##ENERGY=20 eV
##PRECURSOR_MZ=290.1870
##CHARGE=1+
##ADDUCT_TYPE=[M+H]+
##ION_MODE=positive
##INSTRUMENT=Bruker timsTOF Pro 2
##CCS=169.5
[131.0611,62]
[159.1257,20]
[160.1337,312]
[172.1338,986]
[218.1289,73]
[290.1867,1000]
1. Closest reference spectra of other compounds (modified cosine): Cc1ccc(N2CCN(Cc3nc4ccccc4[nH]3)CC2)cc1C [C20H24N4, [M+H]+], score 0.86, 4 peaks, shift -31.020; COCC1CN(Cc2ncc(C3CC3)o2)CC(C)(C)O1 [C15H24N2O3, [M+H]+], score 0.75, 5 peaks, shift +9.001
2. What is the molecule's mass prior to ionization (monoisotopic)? 289.1790
3. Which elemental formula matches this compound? C16H23N3O2
4. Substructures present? methoxy; tertiary amine; benzene ring; morpholine; imidazole
5. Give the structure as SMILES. COCC1CN(Cc2nc3ccccc3[nH]2)CC(C)(C)O1
